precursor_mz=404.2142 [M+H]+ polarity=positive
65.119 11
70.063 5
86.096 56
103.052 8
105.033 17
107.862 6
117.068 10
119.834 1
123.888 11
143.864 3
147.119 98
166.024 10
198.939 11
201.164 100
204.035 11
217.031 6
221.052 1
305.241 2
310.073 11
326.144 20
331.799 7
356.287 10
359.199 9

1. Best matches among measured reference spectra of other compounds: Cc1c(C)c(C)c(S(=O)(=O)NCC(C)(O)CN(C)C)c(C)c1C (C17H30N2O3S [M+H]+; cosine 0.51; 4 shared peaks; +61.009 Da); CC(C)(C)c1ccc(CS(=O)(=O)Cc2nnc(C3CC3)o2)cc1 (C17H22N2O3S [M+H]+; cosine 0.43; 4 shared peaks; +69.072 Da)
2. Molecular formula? C22H27F2N3O2
3. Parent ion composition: C22H28F2N3O2+
4. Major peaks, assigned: 326.144 C19H18F2N3+, 103.052 C3H7N2O2+, 86.096 C5H12N+, 70.063 C4H8N+
5. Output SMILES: N(C(=O)NC(C(N)=O)C(C)(C)C)C(Cc1ccccc1F)Cc1ccccc1F
6. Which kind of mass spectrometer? Bruker timsTOF Pro 2
7. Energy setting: stepped 20/40/60 eV
8. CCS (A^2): 270.6
